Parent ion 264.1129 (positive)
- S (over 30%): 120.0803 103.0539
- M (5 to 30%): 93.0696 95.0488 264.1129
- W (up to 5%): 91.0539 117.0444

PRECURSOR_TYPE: [M+H-H2O]+
Give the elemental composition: C16H15N3O2
What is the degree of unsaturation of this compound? 11
Can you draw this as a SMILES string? N#Cc1ccc(NC(=O)NCC(O)c2ccccc2)cc1
Instrument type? Orbitrap ID-X
Which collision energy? merged NCE 15/20/60
